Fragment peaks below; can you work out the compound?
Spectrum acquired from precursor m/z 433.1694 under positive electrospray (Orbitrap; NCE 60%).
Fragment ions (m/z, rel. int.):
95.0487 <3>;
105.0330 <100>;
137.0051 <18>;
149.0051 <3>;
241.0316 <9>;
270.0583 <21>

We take [M+H]+, so the intact neutral weighs 433.1694 - 1.0073 = 432.1621 Da.
Mass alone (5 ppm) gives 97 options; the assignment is C24H24N4O2S, error +0.3 ppm, RDBE 15.
Top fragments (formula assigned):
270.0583 C15H12NO2S+, loss of C9H13N3
241.0316 C14H9O2S+, loss of C10H16N4
137.0051 C7H5OS+, loss of C17H20N4O
105.0330 C7H5O+, loss of C17H20N4OS; benzoyl
Bond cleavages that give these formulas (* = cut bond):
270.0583 *C(=O)c1cc2c(s1)CCN(C(=O)c1ccccc1)C2
105.0330 *C(=O)c1ccccc1
On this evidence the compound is 1-{5-BENZOYL-4H,5H,6H,7H-THIENO[3,2-C]PYRIDINE-2-CARBONYL}-4-(PYRIDIN-2-YL)PIPERAZINE (C24H24N4O2S), SMILES c1cccc(C(=O)N2CCc3sc(C(=O)N4CCN(c5ccccn5)CC4)cc3C2)c1.
